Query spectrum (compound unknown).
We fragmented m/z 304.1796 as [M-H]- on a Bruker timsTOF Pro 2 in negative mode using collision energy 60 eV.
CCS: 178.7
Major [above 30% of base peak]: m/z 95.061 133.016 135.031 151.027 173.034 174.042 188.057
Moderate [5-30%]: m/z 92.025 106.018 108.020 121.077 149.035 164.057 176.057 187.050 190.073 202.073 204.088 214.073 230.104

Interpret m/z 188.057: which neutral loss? C7H16O. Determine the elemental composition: C15H23N5O2. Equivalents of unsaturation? 7. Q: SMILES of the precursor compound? CC1(C)CN(c2nc3c(cnn3C(C)(C)C)c(=O)[nH]2)CCO1. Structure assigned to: 1-tert-butyl-6-(2,2-dimethylmorpholin-4-yl)-1H,4H,5H-pyrazolo[3,4-d]pyrimidin-4-one.
